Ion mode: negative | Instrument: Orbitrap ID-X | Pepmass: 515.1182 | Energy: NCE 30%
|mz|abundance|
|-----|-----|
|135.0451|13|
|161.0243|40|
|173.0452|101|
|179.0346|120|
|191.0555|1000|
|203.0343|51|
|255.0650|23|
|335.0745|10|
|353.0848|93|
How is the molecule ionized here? [M-H]-. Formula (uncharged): C25H24O12. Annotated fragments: 191.0555 C7H11O6-; 179.0346 C9H7O4-; 173.0452 C7H9O5-. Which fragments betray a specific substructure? 191.0555 = quinate, 179.0346 = caffeate. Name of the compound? Cynarin. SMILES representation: C(=CC(=O)OC1(C(=O)O)CC(O)C(O)C(OC(=O)C=Cc2ccc(O)c(O)c2)C1)c1ccc(O)c(O)c1. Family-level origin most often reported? Asteraceae.
